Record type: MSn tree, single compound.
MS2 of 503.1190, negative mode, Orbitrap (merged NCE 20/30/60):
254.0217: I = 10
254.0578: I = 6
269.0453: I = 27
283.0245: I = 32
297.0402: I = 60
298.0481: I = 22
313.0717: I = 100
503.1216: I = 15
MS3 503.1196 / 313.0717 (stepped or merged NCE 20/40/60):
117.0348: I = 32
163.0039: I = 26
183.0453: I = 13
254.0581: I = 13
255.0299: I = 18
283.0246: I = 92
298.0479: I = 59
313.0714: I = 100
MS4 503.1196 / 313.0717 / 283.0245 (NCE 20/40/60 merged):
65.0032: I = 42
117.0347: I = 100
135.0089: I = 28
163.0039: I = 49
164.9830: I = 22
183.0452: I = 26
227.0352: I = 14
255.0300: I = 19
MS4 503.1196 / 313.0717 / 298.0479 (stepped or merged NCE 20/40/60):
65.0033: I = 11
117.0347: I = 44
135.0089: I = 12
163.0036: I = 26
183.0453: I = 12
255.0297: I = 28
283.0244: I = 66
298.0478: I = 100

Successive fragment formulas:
C24H23O12-, minus C7H10O6 gives C17H13O6-, minus C2H6 gives C15H7O6-
C24H23O12-, minus C7H10O6 gives C17H13O6-, minus CH3 gives C16H10O6-
1. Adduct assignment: [M-H]-
2. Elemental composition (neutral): C24H24O12
3. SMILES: COC(=O)C1OC(Oc2cc3oc(-c4ccc(OC)cc4)cc(=O)c3c(O)c2OC)C(O)C(O)C1O
4. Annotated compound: Comanthosid A
5. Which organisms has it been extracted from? Comanthosphace japonica
